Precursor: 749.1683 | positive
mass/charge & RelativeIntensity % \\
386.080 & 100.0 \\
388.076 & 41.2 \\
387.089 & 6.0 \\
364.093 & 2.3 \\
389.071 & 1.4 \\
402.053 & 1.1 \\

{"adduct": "[2M+Na]+", "neutral_mass": "363.0898", "formula": "C16H15ClFN5O2", "instrument": "Bruker timsTOF Pro 2", "collision_energy": "20 eV", "ccs": "252.1"}
